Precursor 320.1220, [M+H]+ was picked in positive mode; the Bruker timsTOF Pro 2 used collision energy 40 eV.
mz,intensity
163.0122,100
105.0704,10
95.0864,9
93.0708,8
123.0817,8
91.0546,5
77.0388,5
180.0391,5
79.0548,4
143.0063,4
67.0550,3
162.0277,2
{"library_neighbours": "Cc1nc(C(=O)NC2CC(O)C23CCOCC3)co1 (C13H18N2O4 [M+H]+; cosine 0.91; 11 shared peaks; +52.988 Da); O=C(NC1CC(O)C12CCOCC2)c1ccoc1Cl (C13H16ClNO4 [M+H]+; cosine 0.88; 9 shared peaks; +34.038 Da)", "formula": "C13H16F3N3O3", "fragments": "180.0391 C5H5F3N3O+; 163.0122 C5H2F3N2O+; 105.0704 C8H9+; 95.0864 C7H11+; 91.0546 C7H7+; 79.0548 C6H7+; 77.0388 C6H5+", "groups": "amide; alcohol; imidazole; trifluoromethyl", "smiles": "OC1CC(NC(=O)c2nc[nH]c2C(F)(F)F)C12CCOCC2"}
